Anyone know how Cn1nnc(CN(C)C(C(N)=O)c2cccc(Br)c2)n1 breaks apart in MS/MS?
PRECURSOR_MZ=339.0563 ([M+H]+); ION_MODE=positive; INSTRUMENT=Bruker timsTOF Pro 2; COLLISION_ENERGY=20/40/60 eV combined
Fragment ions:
<masses>78.047 85.052 106.042 128.093 133.052 143.072 181.973 183.975 186.103 197.992 211.971 221.992 222.991 255.013 294.036 339.057</masses>
<heights>29 26 26 36 381 21 83 84 40 704 20 103 137 58 1000 136</heights>
<annotation>"C6H6+" "C2H5N4+" "" "C4H10N5+" "" "" "C8H7Br+" "C7H7BrN+" "" "C8H9BrN+" "C8H7BrNO+" "C10H9BrN+" "" "C10H12BrN2O+" "C11H13BrN5+" "C12H16BrN6O+"</annotation>
